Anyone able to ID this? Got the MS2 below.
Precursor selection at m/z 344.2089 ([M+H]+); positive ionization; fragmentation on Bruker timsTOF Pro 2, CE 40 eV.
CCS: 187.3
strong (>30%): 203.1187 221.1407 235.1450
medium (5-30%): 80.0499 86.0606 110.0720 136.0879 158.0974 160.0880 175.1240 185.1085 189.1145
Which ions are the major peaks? 235.1450 C13H19N2O2+, 221.1407 C11H17N4O+, 203.1187 C12H15N2O+, 189.1145 C10H13N4+, 185.1085 C12H13N2+, 160.0880 C9H10N3+, 136.0879 C7H10N3+, 110.0720 C5H8N3+. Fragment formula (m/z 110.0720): C5H8N3+. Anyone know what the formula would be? C18H25N5O2. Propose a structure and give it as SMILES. COC1CC(c2nc(C3CC3)n[nH]2)N(Cc2noc3c2CCCC3)C1.
